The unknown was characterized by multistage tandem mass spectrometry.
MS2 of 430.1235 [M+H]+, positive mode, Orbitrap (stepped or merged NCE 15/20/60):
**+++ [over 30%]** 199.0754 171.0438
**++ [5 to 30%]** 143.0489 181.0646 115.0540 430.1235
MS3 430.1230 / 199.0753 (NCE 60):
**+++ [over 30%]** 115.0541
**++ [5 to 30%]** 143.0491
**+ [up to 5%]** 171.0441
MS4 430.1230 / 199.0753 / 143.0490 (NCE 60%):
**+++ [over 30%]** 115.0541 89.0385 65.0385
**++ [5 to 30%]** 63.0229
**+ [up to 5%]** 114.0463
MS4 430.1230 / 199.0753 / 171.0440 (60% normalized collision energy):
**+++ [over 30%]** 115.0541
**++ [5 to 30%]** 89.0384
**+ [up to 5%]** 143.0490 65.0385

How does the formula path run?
C21H21FN3O4S+, minus C8H10FN3O2S gives C13H11O2+, minus C3H4O gives C10H7O+
C21H21FN3O4S+, minus C8H10FN3O2S gives C13H11O2+, minus C2H4 gives C11H7O2+
Which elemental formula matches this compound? C21H20FN3O4S
Give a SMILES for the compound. CCOc1ccc2ccccc2c1C(=O)Nc1cc2c(cc1F)N(C)S(=O)(=O)N2C
